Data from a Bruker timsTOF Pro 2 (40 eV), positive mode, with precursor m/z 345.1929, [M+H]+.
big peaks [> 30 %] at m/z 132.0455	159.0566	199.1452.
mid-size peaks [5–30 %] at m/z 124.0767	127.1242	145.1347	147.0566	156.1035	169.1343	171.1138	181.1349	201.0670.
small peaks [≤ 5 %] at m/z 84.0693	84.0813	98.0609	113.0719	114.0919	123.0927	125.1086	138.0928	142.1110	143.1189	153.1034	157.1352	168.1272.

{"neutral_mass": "344.1848", "precursor_ion": "C18H25N4O3+", "fragments": "201.0670 C11H9N2O2+, 199.1452 C10H19N2O2+, 171.1138 C8H15N2O2+, 169.1343 C9H17N2O+, 159.0566 C9H7N2O+, 156.1035 C8H14NO2+, 147.0566 C8H7N2O+, 127.1242 C7H15N2+", "formula": "C18H24N4O3", "rdbe": "9", "groups": "amide; alcohol; tertiary amine; benzene ring; piperazine", "name": "1-{3-[4-(2-hydroxypropyl)piperazin-1-yl]-3-oxopropyl}-1,4-dihydrocinnolin-4-one", "smiles": "CC(O)CN1CCN(C(=O)CCn2ncc(=O)c3ccccc32)CC1"}
